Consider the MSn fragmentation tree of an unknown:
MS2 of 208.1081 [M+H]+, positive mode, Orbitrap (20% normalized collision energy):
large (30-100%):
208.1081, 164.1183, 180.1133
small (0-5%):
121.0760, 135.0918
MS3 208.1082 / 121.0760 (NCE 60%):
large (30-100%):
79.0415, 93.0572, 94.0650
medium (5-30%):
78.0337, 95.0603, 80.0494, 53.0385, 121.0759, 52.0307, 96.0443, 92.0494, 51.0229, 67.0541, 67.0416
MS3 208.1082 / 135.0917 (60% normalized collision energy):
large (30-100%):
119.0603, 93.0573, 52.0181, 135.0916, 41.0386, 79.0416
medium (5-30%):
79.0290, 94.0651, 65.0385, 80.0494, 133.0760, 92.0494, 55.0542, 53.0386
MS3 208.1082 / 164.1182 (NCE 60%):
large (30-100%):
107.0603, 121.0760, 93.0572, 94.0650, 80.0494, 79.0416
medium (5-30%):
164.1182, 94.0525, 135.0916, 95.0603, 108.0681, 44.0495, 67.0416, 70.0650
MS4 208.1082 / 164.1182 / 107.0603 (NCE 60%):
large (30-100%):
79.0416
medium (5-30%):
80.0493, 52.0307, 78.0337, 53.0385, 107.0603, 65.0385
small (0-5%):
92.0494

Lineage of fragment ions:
C10H14N3O2+, minus C3H5NO2 gives C7H9N2+
C10H14N3O2+, minus C2H3NO2 gives C8H11N2+
C10H14N3O2+, minus CO2 gives C9H14N3+, minus C3H7N gives C6H7N2+
formula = C10H13N3O2
smiles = O=C(O)c1cc(N2CCNCC2)ccn1
